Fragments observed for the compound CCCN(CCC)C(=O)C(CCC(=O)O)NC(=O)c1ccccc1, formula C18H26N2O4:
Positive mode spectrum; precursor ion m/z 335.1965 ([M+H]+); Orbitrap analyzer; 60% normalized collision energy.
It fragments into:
60.081/7% (C3H10N+)|84.044/22% (C4H6NO+)|95.049/7% (C6H7O+)|102.128/37% (C6H16N+)|105.033/100% (C7H5O+)
